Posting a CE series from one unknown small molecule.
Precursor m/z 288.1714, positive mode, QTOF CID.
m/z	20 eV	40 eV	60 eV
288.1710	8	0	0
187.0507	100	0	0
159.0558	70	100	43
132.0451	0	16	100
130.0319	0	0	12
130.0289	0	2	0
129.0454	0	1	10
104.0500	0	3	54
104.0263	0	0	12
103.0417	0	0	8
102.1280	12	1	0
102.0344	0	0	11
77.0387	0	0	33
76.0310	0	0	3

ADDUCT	[M+H]+
FRAGMENTS	187.0507 C10H7N2O2+; 159.0558 C9H7N2O+; 129.0454 C8H5N2+; 102.1280 C6H16N+; 77.0387 C6H5+
FORMULA	C16H21N3O2
SMILES	O=c1c2ccccc2cnn1CC(=O)N(C(C)C)C(C)C
